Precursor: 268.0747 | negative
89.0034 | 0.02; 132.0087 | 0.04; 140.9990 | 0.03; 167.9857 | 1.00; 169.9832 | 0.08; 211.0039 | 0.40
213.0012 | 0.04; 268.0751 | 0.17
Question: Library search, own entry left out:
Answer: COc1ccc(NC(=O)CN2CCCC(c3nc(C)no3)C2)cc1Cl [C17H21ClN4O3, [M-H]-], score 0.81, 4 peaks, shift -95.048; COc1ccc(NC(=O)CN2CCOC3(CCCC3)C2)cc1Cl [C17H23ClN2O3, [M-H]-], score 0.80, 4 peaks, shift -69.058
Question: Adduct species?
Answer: [M-H]-
Question: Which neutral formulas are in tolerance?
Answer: C13H16ClNO3 (+0.4 ppm), C8H17Cl2N5O (+3.6 ppm), C11H15ClF3NO (+9.5 ppm); 24 CHNOPSFCl formulas within 10 ppm
Question: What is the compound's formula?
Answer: C13H16ClNO3
Question: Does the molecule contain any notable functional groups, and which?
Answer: ester, amide, methoxy, benzene ring, aryl chloride
Question: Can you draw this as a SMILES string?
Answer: COC(=O)C(C)(C)NC(=O)Cc1ccccc1Cl
Question: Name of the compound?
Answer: methyl 2-[2-(2-chlorophenyl)acetamido]-2-methylpropanoate
Question: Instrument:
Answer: Bruker timsTOF Pro 2
Question: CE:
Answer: 20/40/60 eV combined
Question: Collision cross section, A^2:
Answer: 167.5
